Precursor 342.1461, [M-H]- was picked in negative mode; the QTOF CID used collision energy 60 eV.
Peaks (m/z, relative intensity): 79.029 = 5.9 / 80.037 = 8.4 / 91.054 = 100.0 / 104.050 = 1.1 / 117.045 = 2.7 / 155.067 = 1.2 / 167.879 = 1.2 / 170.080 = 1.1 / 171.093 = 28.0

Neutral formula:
C18H21N3O4
Parent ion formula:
C18H20N3O4-
Putative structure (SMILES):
Cc1c(C(=O)N2CCOC(CC(=O)O)C2)cnn1Cc1ccccc1
